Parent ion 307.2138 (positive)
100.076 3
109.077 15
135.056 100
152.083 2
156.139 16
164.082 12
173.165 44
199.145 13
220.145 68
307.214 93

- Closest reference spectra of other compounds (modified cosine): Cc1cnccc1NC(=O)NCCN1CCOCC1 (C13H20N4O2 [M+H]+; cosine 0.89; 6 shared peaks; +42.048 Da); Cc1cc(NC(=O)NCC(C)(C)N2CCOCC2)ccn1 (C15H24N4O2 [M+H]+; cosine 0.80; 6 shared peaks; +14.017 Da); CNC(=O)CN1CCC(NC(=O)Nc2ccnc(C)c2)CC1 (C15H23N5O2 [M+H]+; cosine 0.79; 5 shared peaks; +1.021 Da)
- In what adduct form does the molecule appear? [M+H]+
- Neutral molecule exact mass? 306.2056
- Candidate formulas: C9H26N10S (+0.9 ppm), C16H26N4O2 (+3.1 ppm), C11H27ClN8 (+5.9 ppm), C13H30N4O2S (-7.9 ppm); 11 CHNOPSFCl formulas within 10 ppm
- Provide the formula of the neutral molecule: C16H26N4O2
- Which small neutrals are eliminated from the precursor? C4H9NO (morpholine) to 220.145
- Signature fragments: 100.076 = methylene-morpholinium
- Assigned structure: Cc1cc(NC(=O)NCC(C(C)C)N2CCOCC2)ccn1
- Instrument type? Bruker timsTOF Pro 2
- Which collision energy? 20 eV
- Collision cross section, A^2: 177.5
